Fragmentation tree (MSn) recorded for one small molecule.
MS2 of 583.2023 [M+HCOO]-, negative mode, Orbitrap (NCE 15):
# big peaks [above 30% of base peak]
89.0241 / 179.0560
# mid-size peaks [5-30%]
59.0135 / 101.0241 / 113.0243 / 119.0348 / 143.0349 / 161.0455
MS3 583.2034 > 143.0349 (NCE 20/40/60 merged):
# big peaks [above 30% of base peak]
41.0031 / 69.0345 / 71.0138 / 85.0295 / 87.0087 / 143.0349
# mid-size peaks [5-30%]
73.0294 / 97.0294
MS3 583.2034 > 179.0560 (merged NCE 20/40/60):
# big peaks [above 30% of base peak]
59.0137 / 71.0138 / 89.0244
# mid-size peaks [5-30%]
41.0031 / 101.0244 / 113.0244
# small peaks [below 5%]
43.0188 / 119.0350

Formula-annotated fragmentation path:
C27H35O14- -(C21H28O10)-> C6H7O4-
C27H35O14- -(C21H24O8)-> C6H11O6-
1. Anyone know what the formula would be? C26H34O12
2. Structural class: Carbohydrates and carbohydrate conjugates
3. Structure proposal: c1cc(C(OC2OC(CO)C(O)C(O)C2O)C(CO)Oc2ccc(C=CCO)cc2OC)cc(O)c1OC
